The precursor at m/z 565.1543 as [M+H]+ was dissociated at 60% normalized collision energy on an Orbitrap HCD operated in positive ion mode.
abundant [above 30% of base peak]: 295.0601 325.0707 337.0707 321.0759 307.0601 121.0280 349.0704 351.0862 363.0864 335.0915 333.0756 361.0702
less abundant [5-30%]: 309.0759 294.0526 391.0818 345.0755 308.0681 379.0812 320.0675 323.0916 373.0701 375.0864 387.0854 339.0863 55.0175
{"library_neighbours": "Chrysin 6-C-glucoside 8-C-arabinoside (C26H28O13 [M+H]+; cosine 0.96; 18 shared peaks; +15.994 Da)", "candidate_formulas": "C13H30Cl2F3N10O5P (+0.5 ppm), C26H28O14 (-1.6 ppm), C21H28ClF6N4O3P (-3.8 ppm); 378 CHNOPSFCl formulas within 5 ppm", "formula": "C26H28O14", "fragments": "363.0864 C21H15O6+; 351.0862 C20H15O6+; 349.0704 C20H13O6+; 337.0707 C19H13O6+; 325.0707 C18H13O6+; 321.0759 C19H13O5+; 307.0601 C18H11O5+; 295.0601 C17H11O5+", "class": "Flavonoids / Flavonoid glycosides", "name": "Vicenin-1", "smiles": "O=c1cc(-c2ccc(O)cc2)oc2c(C3OC(CO)C(O)C(O)C3O)c(O)c(C3OCC(O)C(O)C3O)c(O)c12", "reported_from": "Passiflora incarnata, Vicia faba, Vitex polygama, Trigonella foenum-graecum, among others"}
